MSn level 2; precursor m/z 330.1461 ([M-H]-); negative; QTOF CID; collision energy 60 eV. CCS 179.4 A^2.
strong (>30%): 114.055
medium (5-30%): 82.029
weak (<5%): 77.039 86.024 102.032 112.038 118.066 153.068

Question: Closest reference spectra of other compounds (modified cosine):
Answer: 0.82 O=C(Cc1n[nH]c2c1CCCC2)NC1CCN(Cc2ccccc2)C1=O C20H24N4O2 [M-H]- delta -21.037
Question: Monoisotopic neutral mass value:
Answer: 331.1532
Question: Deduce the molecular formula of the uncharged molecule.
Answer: C17H21N3O4
Question: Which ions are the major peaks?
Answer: 114.055 C5H8NO2-, 82.029 C4H4NO-
Question: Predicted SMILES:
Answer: O=C(O)C1CCCN1C(=O)CN1CCC(c2ccccc2)NC1=O
Question: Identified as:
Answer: 1-[2-(2-oxo-4-phenyl-1,3-diazinan-1-yl)acetyl]pyrrolidine-2-carboxylic acid
